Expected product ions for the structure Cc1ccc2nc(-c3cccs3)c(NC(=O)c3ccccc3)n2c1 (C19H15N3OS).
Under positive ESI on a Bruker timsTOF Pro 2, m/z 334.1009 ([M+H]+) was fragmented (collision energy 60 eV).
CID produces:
(66.047, 3)
(77.039, 100)
(92.050, 14)
(93.057, 63)
(105.034, 46)
(122.006, 29)
(137.017, 11)
(184.087, 3)
(189.048, 3)
(196.087, 7)
(197.094, 8)
(201.048, 9)
(214.043, 3)
(228.059, 7)
(229.066, 6)
CCS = 179.9
